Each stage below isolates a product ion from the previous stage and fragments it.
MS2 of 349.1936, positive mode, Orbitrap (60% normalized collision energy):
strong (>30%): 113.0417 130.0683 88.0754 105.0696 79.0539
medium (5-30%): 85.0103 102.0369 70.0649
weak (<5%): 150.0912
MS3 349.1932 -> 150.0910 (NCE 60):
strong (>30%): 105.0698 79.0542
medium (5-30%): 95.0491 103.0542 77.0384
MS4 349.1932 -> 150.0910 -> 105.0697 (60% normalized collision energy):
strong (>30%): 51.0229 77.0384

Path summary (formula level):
C19H29N2O2S+ -(C10H17NOS)-> C9H12NO+ -(CH3NO)-> C8H9+
ADDUCT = [M+H]+
FORMULA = C19H28N2O2S
SMILES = Cc1cccc(CC(=O)NCC2(N3CCOCC3)CCSCC2)c1
